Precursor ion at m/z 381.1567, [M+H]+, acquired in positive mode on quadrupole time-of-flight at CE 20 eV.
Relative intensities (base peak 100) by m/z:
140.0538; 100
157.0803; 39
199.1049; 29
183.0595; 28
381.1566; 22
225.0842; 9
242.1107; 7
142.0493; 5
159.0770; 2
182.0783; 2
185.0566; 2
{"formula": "C18H22F2N4OS", "smiles": "Cc1csc(C(C)(C)NC(=O)NC2CCN(c3c(F)cccc3F)C2)n1"}
